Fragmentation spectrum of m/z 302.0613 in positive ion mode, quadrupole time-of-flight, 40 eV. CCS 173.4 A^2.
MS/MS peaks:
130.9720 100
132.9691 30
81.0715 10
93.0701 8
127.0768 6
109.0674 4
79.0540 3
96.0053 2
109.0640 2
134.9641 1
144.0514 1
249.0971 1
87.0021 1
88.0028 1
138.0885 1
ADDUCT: [M+H]+
FORMULA: C13H16ClNO3S
SMILES: O=C(O)C1CCC(C(=O)NCc2ccc(Cl)s2)CC1
